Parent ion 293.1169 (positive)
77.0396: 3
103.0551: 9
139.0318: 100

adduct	[M+H]+
formula	C14H17ClN4O
fragments	139.0318 C8H8Cl+; 103.0551 C8H7+; 77.0396 C6H5+
name	N-(2-{1-[(4-chloro-3-methylphenyl)methyl]-1H-1,2,3-triazol-4-yl}ethyl)acetamide
smiles	CC(=O)NCCc1cn(Cc2ccc(Cl)c(C)c2)nn1
instrument	Bruker timsTOF Pro 2
collision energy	40 eV
ccs	171.9
